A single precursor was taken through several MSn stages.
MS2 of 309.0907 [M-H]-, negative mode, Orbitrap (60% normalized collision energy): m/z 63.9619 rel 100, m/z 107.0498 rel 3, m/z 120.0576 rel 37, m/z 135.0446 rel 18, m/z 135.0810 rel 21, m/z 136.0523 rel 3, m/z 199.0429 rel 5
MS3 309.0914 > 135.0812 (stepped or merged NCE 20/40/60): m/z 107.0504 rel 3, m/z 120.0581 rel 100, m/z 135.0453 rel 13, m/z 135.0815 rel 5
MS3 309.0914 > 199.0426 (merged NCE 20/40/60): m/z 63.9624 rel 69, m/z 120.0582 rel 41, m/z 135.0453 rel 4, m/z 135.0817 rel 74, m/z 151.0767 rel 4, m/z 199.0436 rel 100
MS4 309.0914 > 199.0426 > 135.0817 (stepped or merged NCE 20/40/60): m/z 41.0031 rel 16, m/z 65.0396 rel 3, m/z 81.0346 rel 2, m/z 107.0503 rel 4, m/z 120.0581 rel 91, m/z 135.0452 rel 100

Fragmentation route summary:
C14H17N2O4S- -(C5H6N2O3S)-> C9H11O-
C14H17N2O4S- -(C5H6N2O)-> C9H11O3S- -(O2S)-> C9H11O-
{"formula": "C14H18N2O4S", "smiles": "COc1c(C)cc(C)cc1S(=O)(=O)Nc1c(C)noc1C", "name": "N-(3,5-dimethyl-1,2-oxazol-4-yl)-2-methoxy-3,5-dimethylbenzene-1-sulfonamide"}
